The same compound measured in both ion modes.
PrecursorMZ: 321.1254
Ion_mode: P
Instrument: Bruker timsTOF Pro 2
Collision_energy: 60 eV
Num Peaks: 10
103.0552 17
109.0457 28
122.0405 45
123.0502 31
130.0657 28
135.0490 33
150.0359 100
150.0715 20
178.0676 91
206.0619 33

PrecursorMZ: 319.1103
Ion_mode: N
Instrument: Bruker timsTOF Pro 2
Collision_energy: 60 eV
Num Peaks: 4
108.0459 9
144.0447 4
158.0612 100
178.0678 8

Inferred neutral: 320.1181 from 321.1254 as [M+H]+; 320.1176 from 319.1103 as [M-H]-
{"formula": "C16H17FN2O4", "fragments": "from the [M-H]- precursor, 178.0678 C10H9FNO-; 158.0612 C10H8NO-; 144.0447 C9H6NO-; 108.0459 C6H6NO-", "smiles": "Fc1ccc(N2CCCC2=O)cc1C(=O)N1CCC(C(=O)O)C1", "name": "1-[2-fluoro-5-(2-oxopyrrolidin-1-yl)benzoyl]pyrrolidine-3-carboxylic acid"}
